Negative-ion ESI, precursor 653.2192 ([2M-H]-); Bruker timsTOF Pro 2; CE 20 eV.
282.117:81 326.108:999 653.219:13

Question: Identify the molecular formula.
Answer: C15H21NO5S
Question: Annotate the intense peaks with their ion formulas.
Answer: 326.108 C15H20NO5S-, 282.117 C14H20NO3S-
Question: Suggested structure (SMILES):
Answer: Cc1cc(C)c(S(=O)(=O)N2CCOCC2CC(=O)O)c(C)c1
Question: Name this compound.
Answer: 2-[4-(2,4,6-trimethylbenzenesulfonyl)morpholin-3-yl]acetic acid
